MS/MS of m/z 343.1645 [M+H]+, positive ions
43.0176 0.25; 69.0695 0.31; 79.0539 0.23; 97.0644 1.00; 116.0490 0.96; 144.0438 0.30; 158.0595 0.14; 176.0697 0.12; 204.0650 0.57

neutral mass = 342.1580
formula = C19H22N2O4
fragments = 204.0650 C11H10NO3+; 144.0438 C9H6NO+; 116.0490 C8H6N+; 97.0644 C6H9O+; 69.0695 C5H9+
smiles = Cc1oc(-c2ccccc2)nc1C(=O)N1CCOC2(CCCOC2)C1
instrument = Orbitrap ID-X
collision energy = NCE 60%
